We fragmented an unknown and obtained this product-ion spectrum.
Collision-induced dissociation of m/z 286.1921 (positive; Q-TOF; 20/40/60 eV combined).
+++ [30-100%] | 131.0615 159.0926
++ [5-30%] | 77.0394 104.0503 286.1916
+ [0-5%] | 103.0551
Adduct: [M+H]+
Neutral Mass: 285.1841
Precursor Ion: C17H24N3O+
Fragments: 159.0926 C10H11N2+; 131.0615 C8H7N2+; 77.0394 C6H5+
Diagnostic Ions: 77.0394 = phenyl
Formula: C17H23N3O
Rdbe: 8
Groups: tertiary amine, benzene ring, piperidine, pyrazole
Smiles: CCn1nc(CN2CCC3(CCO3)CC2)c2ccccc21
